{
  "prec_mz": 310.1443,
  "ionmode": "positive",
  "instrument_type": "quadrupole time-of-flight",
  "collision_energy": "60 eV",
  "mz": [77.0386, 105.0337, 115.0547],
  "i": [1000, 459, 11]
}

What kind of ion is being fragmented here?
[M+H]+
Formula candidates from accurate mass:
C19H19NO3 (+1.7 ppm), C9H20FN7O2S (-4.2 ppm), C14H19F4NO2 (+5.9 ppm), C14H28ClNS2 (+6.0 ppm), C14H25F2NS2 (-8.5 ppm); 31 CHNOPSFCl formulas within 10 ppm
Formula:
C19H19NO3
Propose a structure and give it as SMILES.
CCOC(=O)C1(NC(=O)c2ccccc2)Cc2ccccc2C1
